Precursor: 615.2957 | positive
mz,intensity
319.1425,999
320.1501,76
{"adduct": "[2M+Na]+", "formula": "C18H20N2O2", "fragments": "319.1425 C18H20N2NaO2+", "instrument": "Bruker timsTOF Pro 2", "collision_energy": "40 eV", "ccs": "245.4"}
